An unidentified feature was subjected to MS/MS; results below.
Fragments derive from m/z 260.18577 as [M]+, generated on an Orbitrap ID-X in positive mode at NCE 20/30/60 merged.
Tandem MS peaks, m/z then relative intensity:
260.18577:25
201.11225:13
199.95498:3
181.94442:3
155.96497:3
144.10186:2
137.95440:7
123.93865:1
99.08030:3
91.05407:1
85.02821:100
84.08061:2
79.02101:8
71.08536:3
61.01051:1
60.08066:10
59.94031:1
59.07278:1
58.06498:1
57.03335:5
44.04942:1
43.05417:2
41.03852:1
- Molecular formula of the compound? C13H26NO4+
- Name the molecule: (R)-3-CARBOXY-2-(HEXANOYLOXY)-N,N,N-TRIMETHYLPROPAN-1-AMINIUM
- Output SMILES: CCCCCC(=O)OC(CC(=O)O)C[N+](C)(C)C
